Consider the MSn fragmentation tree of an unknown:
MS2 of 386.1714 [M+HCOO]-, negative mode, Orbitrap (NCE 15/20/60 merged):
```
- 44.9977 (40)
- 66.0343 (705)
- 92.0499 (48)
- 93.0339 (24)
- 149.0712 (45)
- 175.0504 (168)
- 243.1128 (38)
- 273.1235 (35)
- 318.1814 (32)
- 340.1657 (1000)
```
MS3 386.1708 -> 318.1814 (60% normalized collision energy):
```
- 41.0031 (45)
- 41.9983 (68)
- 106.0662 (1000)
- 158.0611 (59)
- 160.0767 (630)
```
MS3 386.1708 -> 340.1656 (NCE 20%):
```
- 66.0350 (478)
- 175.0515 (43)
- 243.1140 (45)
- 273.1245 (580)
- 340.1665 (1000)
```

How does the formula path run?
C20H24N3O5- -(CH2O2)-> C19H22N3O3-
formula	C19H23N3O3
smiles	CNC(=O)c1cccc(NC(=O)CC2(n3cccc3)CCOCC2)c1
